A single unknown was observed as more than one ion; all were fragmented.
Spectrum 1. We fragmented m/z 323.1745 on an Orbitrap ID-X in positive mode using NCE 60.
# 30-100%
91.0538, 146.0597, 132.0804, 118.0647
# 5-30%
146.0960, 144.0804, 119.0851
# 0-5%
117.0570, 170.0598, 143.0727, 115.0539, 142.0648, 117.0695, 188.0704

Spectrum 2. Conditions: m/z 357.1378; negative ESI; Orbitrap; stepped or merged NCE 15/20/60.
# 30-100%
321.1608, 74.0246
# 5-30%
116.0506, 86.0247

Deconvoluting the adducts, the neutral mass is 322.1672 from 323.1745 as [M+H]+, 322.1684 from 357.1378 as [M+Cl]-.
formula	C20H22N2O2
fragments	from the [M+Cl]- precursor, 321.1608 C20H21N2O2-; 116.0506 C8H6N-; 86.0247 C3H4NO2-; 74.0246 C2H4NO2-
smiles	CC(CNC(Cc1c[nH]c2ccccc12)C(=O)O)c1ccccc1
name	N-(2-phenylpropyl)tryptophan
